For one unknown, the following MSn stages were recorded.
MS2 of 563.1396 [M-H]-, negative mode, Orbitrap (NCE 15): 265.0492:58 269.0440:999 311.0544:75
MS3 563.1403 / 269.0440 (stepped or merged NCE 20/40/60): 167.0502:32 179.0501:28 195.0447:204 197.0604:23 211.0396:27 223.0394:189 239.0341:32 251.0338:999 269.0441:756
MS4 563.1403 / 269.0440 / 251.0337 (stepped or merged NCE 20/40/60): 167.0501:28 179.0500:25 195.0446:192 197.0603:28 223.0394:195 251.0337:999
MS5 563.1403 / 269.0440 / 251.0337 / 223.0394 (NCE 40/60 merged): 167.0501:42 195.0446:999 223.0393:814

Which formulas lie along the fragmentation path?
C26H27O14-, minus C11H18O9 gives C15H9O5-, minus H2O gives C15H7O4-, minus CO gives C14H7O3-
- Composition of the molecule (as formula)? C26H28O14
- Assign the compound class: Anthracenes / Anthraquinones
- Inferred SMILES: O=C1c2ccccc2C(=O)c2c1cc(OC1OC(COC3OCC(O)C(O)C3O)C(O)C(O)C1O)c(CO)c2O
- What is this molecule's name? Lucidin-3-O-primveroside
- Note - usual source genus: Rubia
